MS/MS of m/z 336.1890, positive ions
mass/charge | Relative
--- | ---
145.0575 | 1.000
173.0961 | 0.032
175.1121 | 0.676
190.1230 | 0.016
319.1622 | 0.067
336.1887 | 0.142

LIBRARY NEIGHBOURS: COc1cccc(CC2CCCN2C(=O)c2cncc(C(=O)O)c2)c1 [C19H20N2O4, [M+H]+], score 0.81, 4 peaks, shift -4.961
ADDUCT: [M+H]+
FORMULA: C18H23F2N3O
FRAGMENTS: 319.1622 C18H21F2N2O+; 175.1121 C12H15O+; 173.0961 C12H13O+; 145.0575 C6H7F2N2+
NEUTRAL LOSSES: H3N (ammonia) to 319.1622
SMILES: COc1ccc2c(c1)CCCC2CNCc1cnn(CC(F)F)c1
INSTRUMENT: Bruker timsTOF Pro 2
COLLISION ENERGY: 20 eV
CCS: 179.5
